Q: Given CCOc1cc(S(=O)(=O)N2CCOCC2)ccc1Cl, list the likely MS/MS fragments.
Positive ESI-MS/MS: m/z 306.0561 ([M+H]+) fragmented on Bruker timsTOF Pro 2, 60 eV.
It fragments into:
| m/z | rel. int. |
|---|---|
| 65.039 | 76 |
| 72.984 | 392 |
| 75.023 | 77 |
| 79.018 | 104 |
| 86.060 | 72 |
| 91.018 | 195 |
| 91.055 | 553 |
| 99.000 | 999 |
| 107.013 | 142 |
| 111.000 | 101 |
| 125.988 | 50 |
| 126.995 | 79 |
| 142.990 | 113 |
CCS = 165.6
